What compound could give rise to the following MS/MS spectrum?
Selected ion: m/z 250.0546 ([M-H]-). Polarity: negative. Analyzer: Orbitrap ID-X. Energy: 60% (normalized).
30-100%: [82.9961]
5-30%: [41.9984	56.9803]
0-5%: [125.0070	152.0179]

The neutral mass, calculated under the [M-H]- assumption, is 250.0546 + 1.0073 = 251.0619 Da.
There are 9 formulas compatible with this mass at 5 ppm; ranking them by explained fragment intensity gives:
C12H13NO3S +1.0 ppm, 100%
C9H14FNO4S -3.5 ppm, 100%
C7H14ClN5OS +4.5 ppm, 100%
Coverage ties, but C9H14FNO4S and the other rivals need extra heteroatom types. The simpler C12H13NO3S is right (+1.0 ppm; RDBE 7).
Here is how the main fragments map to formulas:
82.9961 C4H3S-, loss of C8H9NO3
41.9984 CNO-, loss of C11H12O2S; cyanate
Likely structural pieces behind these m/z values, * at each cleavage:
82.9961 *c1ccsc1
Final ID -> O=C(O)C1CC2CCC1N2C(=O)c1ccsc1 | C12H13NO3S
